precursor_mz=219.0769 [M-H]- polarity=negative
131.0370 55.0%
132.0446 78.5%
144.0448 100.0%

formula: C11H12N2O3
fragments: 144.0448 C9H6NO-; 132.0446 C8H6NO-; 131.0370 C8H5NO-
rdbe: 7
np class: Amino acids and Peptides > Small peptides > Aminoacids
smiles: NC(Cc1c[nH]c2ccc(O)cc12)C(=O)O
name: 5-hydroxy-L-tryptophan
reported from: Homo sapiens
instrument: Orbitrap ID-X
collision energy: NCE 60%
